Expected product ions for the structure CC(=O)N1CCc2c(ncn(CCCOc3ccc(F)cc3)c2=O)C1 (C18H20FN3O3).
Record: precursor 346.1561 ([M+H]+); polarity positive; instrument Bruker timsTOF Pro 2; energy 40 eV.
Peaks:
strong (>30%): 194.093 125.041 [C7H6FO+] 234.124 [C12H16N3O2+] 152.083 107.061 [C6H7N2+]
medium (5-30%): 97.045 [C6H6F+] 164.083 95.030 [C6H4F+] 163.087 [C9H11N2O+] 123.057 135.055 [C7H7N2O+] 192.113 [C10H14N3O+]
